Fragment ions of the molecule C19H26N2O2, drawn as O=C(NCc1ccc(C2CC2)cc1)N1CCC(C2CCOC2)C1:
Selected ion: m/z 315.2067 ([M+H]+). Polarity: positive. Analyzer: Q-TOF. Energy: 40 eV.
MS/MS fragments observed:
m/z 131.0860 <100> 142.1231 <26> 91.0546 <25> 116.0623 <14> 168.1024 <7> 140.1075 <7> 115.0547 <6> 129.0704 <6> 95.0861 <4>
